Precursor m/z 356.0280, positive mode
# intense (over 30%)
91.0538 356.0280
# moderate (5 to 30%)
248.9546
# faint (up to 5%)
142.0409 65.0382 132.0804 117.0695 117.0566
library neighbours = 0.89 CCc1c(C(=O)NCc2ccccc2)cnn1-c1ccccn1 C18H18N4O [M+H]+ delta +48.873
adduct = [M+H]+
formula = C18H14BrNO2
fragments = 248.9546 C11H6BrO2+, 142.0409 C10H6O+, 91.0538 C7H7+, 65.0382 C5H5+
smiles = c1cc2c(cc1Br)C=C(C(=O)NCc1ccccc1)C=CO2
instrument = Orbitrap ID-X
collision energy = stepped or merged NCE 20/30/60
